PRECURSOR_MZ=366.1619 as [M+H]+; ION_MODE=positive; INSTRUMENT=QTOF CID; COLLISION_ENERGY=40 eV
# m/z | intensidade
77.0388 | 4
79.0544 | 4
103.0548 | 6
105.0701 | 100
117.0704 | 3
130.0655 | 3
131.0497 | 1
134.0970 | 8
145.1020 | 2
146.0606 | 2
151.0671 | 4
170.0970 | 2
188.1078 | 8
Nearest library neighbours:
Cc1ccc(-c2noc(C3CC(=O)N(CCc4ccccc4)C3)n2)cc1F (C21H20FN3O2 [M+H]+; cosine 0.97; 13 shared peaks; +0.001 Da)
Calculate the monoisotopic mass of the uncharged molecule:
365.1540
Formulas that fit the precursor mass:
C15H25ClF5NO (+0.4 ppm), C22H24NO2P (+0.4 ppm), C21H20FN3O2 (+1.8 ppm), C14H17F2N9O (+6.1 ppm); 73 CHNOPSFCl formulas within 10 ppm
Formula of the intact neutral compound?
C21H20FN3O2
Fragmentation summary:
151.0671 C8H8FN2+, 105.0701 C8H9+, 103.0548 C8H7+, 79.0544 C6H7+, 77.0388 C6H5+
What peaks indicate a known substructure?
77.0388 = phenyl
Give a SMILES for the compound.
Cc1cc(-c2noc(C3CC(=O)N(CCc4ccccc4)C3)n2)ccc1F
